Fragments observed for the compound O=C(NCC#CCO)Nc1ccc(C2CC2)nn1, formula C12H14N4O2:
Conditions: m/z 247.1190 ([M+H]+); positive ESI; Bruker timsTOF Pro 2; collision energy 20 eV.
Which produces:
mz,intensity,formula
119.062,2,C7H7N2+
136.087,100,C7H10N3+
162.067,50,C8H8N3O+
229.109,7,C12H13N4O+
247.120,28,C12H15N4O2+
